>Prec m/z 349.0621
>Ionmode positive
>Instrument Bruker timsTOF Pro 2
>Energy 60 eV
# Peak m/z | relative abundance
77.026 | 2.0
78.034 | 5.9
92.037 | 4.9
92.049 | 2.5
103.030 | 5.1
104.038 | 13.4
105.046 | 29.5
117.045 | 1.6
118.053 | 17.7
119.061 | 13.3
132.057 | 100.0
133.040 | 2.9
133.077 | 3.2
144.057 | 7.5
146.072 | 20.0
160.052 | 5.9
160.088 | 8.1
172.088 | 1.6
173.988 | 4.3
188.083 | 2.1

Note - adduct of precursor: [M+H]+
Composition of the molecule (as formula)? C16H14Cl2N4O
Substructures: amide, nitrile, benzene ring, pyridine, aryl chloride
Elucidated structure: n1cc(N(CC)CC(=O)Nc2c(Cl)cccc2Cl)ccc1C#N
